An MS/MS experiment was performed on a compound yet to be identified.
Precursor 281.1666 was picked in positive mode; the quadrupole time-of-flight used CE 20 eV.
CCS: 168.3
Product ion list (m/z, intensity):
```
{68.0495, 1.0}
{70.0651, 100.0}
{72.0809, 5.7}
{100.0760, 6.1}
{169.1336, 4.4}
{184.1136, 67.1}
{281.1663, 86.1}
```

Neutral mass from [M+H]+: 281.1666 - 1.0073 = 280.1593 Da.
Neutral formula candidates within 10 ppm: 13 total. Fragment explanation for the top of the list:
C8H21FN8S -0.2 ppm, 100%
C15H21FN2O2 +2.2 ppm, 100%
C18H20N2O +6.3 ppm, 100%
C8H18F2N8O +7.7 ppm, 100%
Fragments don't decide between C15H21FN2O2 and C18H20N2O here. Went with C15H21FN2O2 (+2.2 ppm, RDBE 6).
Fragment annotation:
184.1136 C10H15FNO+, loss of C5H7NO
169.1336 C9H17N2O+, loss of C6H5FO
100.0760 C5H10NO+, loss of C10H12FNO
72.0809 C4H10N+, loss of C11H12FNO2
70.0651 C4H8N+, loss of C11H14FNO2; pyrrolinium (proline/pyrrolidine immonium)
Here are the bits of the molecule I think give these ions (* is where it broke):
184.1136 *NCC(CC)Oc1ccccc1F
169.1336 *C(CC)CNC(=O)C1CCCN1
100.0760 *C(=O)C1CCCN1
72.0809 *C1CCCN1
Annotation: CCC(CNC(=O)C1CCCN1)Oc1ccccc1F, C15H21FN2O2
